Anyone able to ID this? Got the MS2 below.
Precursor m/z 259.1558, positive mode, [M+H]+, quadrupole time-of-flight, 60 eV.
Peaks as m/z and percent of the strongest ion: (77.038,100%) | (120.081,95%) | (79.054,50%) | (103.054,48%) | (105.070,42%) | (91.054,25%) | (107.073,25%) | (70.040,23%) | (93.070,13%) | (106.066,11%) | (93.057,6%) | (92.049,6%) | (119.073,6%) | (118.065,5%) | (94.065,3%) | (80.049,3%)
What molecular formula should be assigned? C14H18N4O
Proposed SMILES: Cc1ccc(NC(=O)CC(C)n2cncn2)c(C)c1
